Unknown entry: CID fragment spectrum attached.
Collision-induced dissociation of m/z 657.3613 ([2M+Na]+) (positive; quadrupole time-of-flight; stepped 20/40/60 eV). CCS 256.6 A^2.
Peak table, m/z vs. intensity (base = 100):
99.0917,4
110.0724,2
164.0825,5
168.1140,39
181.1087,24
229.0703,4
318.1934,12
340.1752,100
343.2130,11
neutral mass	317.1852
precursor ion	C32H46N10NaO4+
fragments	340.1752 C16H23N5NaO2+, 229.0703 C9H10N4NaO2+, 181.1087 C8H13N4O+, 168.1140 C8H14N3O+, 164.0825 C8H10N3O+
formula	C16H23N5O2
rdbe	8
groups	lactam, urea, pyrazole
smiles	Cn1cc(N2CCC(NC(=O)NCC3CC=CCC3)C2=O)cn1
